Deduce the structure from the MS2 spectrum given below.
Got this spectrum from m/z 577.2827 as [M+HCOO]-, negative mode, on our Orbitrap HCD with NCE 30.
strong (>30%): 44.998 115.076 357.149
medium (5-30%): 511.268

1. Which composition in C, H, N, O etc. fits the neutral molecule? C30H41FO7
2. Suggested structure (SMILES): O(CC(=O)C12OC(C)(C)OC1CC1C3CCC4=CC(=O)C=CC4(C)C3(F)C(O)CC12C)C(=O)CC(C)(C)C
3. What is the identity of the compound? Triamcinolone hexacetonide
